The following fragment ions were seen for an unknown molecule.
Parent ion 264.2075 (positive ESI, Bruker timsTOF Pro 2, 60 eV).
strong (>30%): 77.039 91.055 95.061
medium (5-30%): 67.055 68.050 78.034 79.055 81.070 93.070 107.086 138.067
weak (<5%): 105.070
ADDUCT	[M+H]+
FORMULA	C15H25N3O
SMILES	Cc1n[nH]c(C)c1NC(=O)CCCC1CCCCC1
